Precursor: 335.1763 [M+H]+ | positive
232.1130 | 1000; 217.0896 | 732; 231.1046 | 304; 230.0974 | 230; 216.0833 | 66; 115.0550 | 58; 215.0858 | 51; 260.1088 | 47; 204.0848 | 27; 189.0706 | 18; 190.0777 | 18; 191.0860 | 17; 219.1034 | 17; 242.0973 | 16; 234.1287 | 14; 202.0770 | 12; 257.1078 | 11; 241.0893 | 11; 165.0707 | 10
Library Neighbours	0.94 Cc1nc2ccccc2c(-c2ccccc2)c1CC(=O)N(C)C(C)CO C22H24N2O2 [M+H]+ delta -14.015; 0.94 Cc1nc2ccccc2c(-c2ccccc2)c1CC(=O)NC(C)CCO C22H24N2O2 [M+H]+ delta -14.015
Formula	C21H22N2O2
Fragments	232.1130 C17H14N+; 231.1046 C17H13N+; 230.0974 C17H12N+; 217.0896 C16H11N+; 216.0833 C16H10N+
Smiles	Cc1nc2ccccc2c(-c2ccccc2)c1CC(=O)NC(C)CO
Instrument	Bruker timsTOF Pro 2
Collision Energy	60 eV
Ccs	182.0
